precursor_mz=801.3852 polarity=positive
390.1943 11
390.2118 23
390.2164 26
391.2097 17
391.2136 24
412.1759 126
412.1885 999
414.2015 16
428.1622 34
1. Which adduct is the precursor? [2M+Na]+
2. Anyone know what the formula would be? C25H27NO3
3. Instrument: Bruker timsTOF Pro 2
4. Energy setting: 20 eV
5. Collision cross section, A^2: 282.4
